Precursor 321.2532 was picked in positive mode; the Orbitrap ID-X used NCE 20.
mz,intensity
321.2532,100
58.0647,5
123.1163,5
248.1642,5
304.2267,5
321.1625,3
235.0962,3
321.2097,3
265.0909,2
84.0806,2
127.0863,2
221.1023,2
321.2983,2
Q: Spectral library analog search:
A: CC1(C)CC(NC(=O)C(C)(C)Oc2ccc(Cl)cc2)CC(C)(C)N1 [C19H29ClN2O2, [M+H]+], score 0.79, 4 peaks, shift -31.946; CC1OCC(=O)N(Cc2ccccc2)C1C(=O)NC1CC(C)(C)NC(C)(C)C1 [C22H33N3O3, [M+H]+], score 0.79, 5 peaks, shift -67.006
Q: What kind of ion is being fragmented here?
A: [M+H]+
Q: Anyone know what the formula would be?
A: C19H32N2O2
Q: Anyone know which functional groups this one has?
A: amide; ketone; secondary amine; piperidine
Q: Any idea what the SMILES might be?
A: CC1(C)CC(NC(=O)C2CC3CCCC(C2)C3=O)CC(C)(C)N1
